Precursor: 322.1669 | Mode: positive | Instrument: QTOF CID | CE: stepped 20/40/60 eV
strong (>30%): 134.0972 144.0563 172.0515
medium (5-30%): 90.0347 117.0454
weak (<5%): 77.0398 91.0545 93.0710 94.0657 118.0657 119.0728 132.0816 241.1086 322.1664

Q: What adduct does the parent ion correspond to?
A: [M+H]+
Q: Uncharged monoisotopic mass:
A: 321.1590
Q: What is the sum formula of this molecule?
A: C18H19N5O
Q: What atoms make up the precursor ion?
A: C18H20N5O+
Q: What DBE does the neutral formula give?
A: 12
Q: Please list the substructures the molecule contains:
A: amide, benzene ring, pyrrolidine
Q: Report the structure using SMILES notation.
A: Cn1cccc1C1CCCN1C(=O)c1ccc(-c2ncn[nH]2)cc1
